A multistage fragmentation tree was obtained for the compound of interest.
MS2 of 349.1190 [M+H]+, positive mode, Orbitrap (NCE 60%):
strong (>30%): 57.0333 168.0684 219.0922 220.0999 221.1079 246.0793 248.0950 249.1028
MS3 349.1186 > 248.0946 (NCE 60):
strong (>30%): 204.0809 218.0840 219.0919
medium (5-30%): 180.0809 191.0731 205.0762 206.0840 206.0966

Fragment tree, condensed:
C20H17N2O4+ -(C4H5O3)-> C16H12N2O+
Q: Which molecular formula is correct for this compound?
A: C20H16N2O4
Q: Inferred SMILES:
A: CCC1(O)C(=O)OCc2c1cc1n(c2=O)Cc2cc3ccccc3nc2-1
Q: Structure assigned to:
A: camptothecin
Q: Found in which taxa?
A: Camptotheca acuminata, Nothapodytes nimmoniana, Ophiorrhiza pumila and 8 more
